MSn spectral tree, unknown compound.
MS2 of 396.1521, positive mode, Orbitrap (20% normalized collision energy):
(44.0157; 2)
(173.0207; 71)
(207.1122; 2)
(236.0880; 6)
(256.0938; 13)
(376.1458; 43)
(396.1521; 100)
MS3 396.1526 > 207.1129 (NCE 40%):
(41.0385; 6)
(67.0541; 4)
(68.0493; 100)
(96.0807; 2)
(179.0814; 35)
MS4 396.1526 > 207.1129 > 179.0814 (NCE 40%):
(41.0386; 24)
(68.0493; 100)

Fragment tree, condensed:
C19H21F3N3O3+ -(C8H6F3NO)-> C11H15N2O2+ -(C2H4)-> C9H11N2O2+
How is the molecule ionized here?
[M+H]+
What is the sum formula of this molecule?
C19H20F3N3O3
Any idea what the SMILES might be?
O=C(c1ccccc1C(F)(F)F)N1CCC(N2CC(=O)N(C3CC3)C2=O)CC1
